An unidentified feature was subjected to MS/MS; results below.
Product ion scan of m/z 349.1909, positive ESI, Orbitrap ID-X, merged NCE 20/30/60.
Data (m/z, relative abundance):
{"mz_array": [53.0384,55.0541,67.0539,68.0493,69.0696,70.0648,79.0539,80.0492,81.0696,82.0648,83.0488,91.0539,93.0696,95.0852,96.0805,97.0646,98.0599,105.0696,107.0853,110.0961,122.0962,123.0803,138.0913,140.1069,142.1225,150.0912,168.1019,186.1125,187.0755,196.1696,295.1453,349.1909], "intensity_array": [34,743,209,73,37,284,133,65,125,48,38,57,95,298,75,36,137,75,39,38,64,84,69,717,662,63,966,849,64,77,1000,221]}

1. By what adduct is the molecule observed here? [M+H]+
2. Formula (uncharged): C19H25FN2O3
3. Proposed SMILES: O=C(Nc1cc(F)ccc1OCC1CC1)N1CCC(C2CCOC2)C1
